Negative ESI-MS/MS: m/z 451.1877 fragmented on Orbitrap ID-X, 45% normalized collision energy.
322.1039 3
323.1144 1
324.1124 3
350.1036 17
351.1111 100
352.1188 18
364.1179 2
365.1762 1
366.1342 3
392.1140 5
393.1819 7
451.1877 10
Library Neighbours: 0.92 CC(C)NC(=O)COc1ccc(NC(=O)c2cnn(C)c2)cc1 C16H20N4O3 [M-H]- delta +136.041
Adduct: [M-H]-
Candidate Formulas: C34H25F (+2.1 ppm), C26H24N6O2 (-2.4 ppm), C24H31F2O4P (+4.8 ppm); 103 CHNOPSFCl formulas within 5 ppm
Formula: C26H24N6O2
Rdbe: 18
Smiles: CC(C)NC(=O)COc1cccc(-c2nc(Nc3ccc4[nH]ncc4c3)c3ccccc3n2)c1
